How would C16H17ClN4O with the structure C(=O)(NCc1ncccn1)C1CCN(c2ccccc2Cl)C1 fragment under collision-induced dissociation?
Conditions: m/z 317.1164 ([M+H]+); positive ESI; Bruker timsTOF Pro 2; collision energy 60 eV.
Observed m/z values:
138.011	100
111.000	78
180.058	18
144.081	17
140.022	17
130.066	15
143.073	14
178.042	11
117.058	11
110.072	10
81.046	9
93.045	7
115.055	7
75.023	6
94.052	6
